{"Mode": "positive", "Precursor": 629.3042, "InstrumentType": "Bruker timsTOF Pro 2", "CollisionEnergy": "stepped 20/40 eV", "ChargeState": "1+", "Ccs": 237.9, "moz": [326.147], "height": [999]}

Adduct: [2M+Na]+
Formula: C16H21N3O3
